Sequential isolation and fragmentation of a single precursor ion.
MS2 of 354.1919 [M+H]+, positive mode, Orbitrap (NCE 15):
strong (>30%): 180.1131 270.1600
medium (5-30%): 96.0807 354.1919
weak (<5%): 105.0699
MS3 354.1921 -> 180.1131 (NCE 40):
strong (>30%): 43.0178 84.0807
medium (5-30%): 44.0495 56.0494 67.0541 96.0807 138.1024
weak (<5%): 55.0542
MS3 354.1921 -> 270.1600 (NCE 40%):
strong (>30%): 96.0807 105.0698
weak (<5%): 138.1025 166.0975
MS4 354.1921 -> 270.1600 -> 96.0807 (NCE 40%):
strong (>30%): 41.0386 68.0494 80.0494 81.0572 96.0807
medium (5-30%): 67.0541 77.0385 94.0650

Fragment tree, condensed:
C19H24N5O2+ -(C10H10N2O)-> C9H14N3O+
C19H24N5O2+ -(C3H4N2O)-> C16H20N3O+ -(C10H10N2O)-> C6H10N+
Question: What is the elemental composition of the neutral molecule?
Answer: C19H23N5O2
Question: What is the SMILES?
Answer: c1(C2CCCCN2Cc2nc(Cc3ccc(C)cc3)no2)nc(C)no1
Question: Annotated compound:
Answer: 3-methyl-5-(1-{[3-(4-methylbenzyl)-1,2,4-oxadiazol-5-yl]methyl}-2-piperidyl)-1,2,4-oxadiazole
